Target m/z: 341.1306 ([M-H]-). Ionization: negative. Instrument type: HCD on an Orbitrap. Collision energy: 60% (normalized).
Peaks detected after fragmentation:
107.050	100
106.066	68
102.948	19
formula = C19H19FN2O3
smiles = Cc1ccccc1OCC(=O)NC1CC(=O)N(c2ccc(F)cc2)C1
